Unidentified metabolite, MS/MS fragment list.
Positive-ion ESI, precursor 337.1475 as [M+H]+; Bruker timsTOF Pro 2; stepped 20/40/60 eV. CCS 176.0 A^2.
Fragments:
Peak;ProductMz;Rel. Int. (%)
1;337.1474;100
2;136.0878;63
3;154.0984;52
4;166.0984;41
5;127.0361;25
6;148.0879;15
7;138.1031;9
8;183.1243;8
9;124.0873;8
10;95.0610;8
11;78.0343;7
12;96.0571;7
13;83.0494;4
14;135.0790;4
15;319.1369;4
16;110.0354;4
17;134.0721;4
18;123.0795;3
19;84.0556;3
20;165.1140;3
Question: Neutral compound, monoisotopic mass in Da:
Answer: 336.1398
Question: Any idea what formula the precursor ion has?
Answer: C16H19F2N4O2+
Question: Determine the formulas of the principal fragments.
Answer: 183.1243 C8H15N4O+, 138.1031 C7H12N3+, 127.0361 C7H5F2+
Question: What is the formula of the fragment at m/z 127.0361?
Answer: C7H5F2+
Question: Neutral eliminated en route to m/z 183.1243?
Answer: C8H4F2O
Question: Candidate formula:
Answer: C16H18F2N4O2
Question: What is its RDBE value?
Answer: 9
Question: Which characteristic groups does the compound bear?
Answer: amide, benzene ring, aryl fluoride
Question: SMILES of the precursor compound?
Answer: Cc1nnc(C2OCCC2CNC(=O)Cc2ccc(F)cc2F)[nH]1
Question: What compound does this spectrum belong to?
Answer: 2-(2,4-difluorophenyl)-N-{[(2S,3S)-2-(5-methyl-4H-1,2,4-triazol-3-yl)oxolan-3-yl]methyl}acetamide
